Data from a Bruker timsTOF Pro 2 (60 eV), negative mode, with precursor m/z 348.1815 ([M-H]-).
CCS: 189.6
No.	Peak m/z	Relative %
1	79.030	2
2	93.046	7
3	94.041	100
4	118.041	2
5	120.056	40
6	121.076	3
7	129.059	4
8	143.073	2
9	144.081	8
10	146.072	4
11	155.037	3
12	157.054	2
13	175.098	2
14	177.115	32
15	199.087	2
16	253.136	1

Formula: C20H23N5O
Smiles: CCc1cccc2c(C(=O)N3CCC(Nc4cccnn4)CC3)c[nH]c12
